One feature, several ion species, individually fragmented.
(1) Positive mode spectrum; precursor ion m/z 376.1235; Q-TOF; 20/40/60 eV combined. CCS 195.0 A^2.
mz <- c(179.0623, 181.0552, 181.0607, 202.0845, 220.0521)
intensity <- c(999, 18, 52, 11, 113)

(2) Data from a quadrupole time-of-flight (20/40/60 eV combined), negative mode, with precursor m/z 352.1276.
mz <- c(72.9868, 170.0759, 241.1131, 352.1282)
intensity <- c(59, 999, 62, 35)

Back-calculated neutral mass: 353.1343 from 376.1235 as [M+Na]+, 353.1349 from 352.1276 as [M-H]-.
- Molecular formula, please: C15H23N5OS2
- Key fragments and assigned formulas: from the [M+Na]+ precursor, 220.0521 C8H11N3NaOS+; 179.0623 C7H12N2NaS+
- Candidate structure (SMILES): CCC(CC)c1nnc(NC(=O)N(CC)CCc2nccs2)s1
